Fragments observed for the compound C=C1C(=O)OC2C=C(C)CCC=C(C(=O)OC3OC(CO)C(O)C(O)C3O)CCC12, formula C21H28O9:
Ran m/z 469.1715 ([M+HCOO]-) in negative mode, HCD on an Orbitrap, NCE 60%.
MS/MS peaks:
m/z (Th):
44.998,111.045,163.076,175.076,217.122,173.133,59.013,83.050,199.112,151.076,189.128,97.029
rel_int:
999,534,388,386,373,348,318,204,144,104,69,63
label:
CHO2-,C6H7O2-,-,-,C14H17O2-,C13H17-,C2H3O2-,C5H7O-,C14H15O-,-,C13H17O-,C5H5O2-
